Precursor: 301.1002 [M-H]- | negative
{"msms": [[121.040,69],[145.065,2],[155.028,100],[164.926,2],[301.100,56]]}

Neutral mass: 302.1089. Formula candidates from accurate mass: C9H15FN8OS (+0.4 ppm), C10H23ClN2O4S (+2.6 ppm), C13H22ClF3S (-2.7 ppm), C14H17F3N2S (+3.4 ppm), C16H18N2O2S (-4.7 ppm); 24 CHNOPSFCl formulas within 5 ppm. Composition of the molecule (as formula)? C16H18N2O2S. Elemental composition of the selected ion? C16H17N2O2S-. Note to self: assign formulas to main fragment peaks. 155.028 C6H7N2OS-. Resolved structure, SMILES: CNC(=O)c1ccsc1NC(=O)Cc1ccc(C)cc1C. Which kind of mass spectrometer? Orbitrap ID-X. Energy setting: NCE 20.
